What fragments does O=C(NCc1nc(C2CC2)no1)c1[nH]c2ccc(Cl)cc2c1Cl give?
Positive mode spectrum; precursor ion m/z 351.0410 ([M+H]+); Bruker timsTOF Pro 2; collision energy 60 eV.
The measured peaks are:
MAJOR, 30-100%:
156.961 183.972
MODERATE, 5-30%:
211.967
CCS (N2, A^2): 182.7
